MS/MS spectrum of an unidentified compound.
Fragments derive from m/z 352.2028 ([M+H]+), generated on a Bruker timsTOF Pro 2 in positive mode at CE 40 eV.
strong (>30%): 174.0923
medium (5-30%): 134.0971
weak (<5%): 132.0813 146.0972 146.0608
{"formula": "C21H25N3O2", "smiles": "CCCC(C(=O)NC(C)c1ccc2c(c1)CCC(=O)N2)c1ccccn1"}
